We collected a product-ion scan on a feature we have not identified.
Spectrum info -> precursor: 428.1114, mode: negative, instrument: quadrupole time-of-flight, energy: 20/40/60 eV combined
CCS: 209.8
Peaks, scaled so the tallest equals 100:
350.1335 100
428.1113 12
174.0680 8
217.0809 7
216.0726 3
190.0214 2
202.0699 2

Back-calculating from [M-H]-, 428.1114 + 1.0073 yields a neutral mass of 429.1187 Da.
Elemental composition C21H23N3O3S2 (+1.4 ppm, RDBE 12), picked from 219 formulas within 10 ppm.
Observed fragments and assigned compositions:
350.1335 C20H20N3OS-, loss of CH2O2S
217.0809 C12H13N2S-, loss of C9H9NO3S
Give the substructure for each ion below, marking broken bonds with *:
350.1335 *N(C)c1ccccc1C(=O)Nc1nc(-c2ccc(C(C)C)cc2)cs1
217.0809 *Nc1nc(-c2ccc(C(C)C)cc2)cs1
Top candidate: 2-(N-methylmethanesulfonamido)-N-{4-[4-(propan-2-yl)phenyl]-1,3-thiazol-2-yl}benzamide, C21H23N3O3S2, SMILES CN(c1ccccc1C(=O)Nc1nc(-c2ccc(C(C)C)cc2)cs1)S(C)(=O)=O
